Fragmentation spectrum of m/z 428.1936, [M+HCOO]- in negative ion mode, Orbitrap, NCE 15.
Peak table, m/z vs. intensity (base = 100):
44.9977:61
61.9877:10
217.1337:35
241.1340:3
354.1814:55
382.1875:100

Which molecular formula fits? C20H25N5O3
Can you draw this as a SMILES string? c1cc(NC(=O)c2cn(C3CCOC3)nn2)ccc1C(=O)N1CCCCCC1
